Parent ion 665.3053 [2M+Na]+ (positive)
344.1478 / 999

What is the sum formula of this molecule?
C17H23NO5
Major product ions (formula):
344.1478 C17H23NNaO5+
Instrument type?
Bruker timsTOF Pro 2
Which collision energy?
20 eV
Collision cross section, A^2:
232.8
